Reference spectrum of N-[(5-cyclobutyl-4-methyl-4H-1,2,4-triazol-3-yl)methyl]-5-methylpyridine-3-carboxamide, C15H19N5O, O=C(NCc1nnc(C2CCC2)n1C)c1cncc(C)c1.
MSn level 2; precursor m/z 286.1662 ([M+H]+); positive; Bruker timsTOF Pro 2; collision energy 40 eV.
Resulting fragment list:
120.045: 100 "C7H6NO+"
122.072: 90 "C6H8N3+"
92.050: 79 "C6H6N+"
149.071: 32 "C8H9N2O+"
110.072: 26 "C5H8N3+"
150.104: 17 "C8H12N3+"
258.136: 13 "C13H16N5O+"
68.050: 6
138.103: 4 "C7H12N3+"
65.039: 3
94.066: 3 "C6H8N+"
Collision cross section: 174.4
